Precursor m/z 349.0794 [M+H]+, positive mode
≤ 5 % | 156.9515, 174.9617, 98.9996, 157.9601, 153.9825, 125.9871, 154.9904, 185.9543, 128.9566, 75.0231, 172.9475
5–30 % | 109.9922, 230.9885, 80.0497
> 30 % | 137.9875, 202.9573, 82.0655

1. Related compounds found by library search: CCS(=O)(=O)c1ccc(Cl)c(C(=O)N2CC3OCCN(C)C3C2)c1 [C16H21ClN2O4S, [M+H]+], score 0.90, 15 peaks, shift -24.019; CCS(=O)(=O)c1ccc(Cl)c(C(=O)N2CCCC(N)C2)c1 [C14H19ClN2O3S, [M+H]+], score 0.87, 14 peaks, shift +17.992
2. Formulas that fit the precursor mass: C11H17Cl2F3N4O (-3.0 ppm), C14H18ClFN2O3S (+3.0 ppm), C11H16ClF3N2O5 (+6.1 ppm), C18H18FO2PS (-8.0 ppm); 119 CHNOPSFCl formulas within 10 ppm
3. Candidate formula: C14H18ClFN2O3S
4. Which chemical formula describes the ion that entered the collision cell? C14H19ClFN2O3S+
5. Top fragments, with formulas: 230.9885 C9H8ClO3S+; 202.9573 C7H4ClO3S+; 82.0655 C5H8N+; 80.0497 C5H6N+
6. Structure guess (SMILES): CCS(=O)(=O)c1ccc(Cl)c(C(=O)NC2CCNCC2F)c1
7. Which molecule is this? 2-chloro-5-(ethanesulfonyl)-N-(3-fluoropiperidin-4-yl)benzamide
8. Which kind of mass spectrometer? Bruker timsTOF Pro 2
9. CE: 60 eV
10. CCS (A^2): 185.2
